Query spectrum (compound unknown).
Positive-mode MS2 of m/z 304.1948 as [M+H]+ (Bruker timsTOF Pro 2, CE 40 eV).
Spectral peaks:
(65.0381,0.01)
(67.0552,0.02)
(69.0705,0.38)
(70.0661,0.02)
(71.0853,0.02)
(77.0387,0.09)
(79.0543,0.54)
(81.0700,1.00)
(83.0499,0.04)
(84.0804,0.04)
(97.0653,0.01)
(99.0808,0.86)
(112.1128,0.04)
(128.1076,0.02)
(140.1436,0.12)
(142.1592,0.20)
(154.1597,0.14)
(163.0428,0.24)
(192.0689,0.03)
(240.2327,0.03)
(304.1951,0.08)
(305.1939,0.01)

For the [M+H]+ case the neutral comes to 304.1948 - 1.0073 = 303.1875 Da.
Of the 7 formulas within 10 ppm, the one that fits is C15H29NO3S (+2.3 ppm, RDBE 2).
Explaining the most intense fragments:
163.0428 C6H11O3S+, loss of C9H19N
142.1592 C9H20N+, loss of C6H10O3S
140.1436 C9H18N+, loss of C6H12O3S
112.1128 C7H14N+, loss of C8H16O3S
99.0808 C6H11O+, loss of C9H19NO2S
83.0499 C5H7O+, loss of C10H23NO2S
81.0700 C6H9+, loss of C9H21NO3S
79.0543 C6H7+, loss of C9H23NO3S
69.0705 C5H9+, loss of C10H21NO3S
Hit: 1-[(oxan-4-yl)methanesulfonyl]-3-(pentan-3-yl)pyrrolidine, C15H29NO3S, CCC(CC)C1CCN(S(=O)(=O)CC2CCOCC2)C1
Exact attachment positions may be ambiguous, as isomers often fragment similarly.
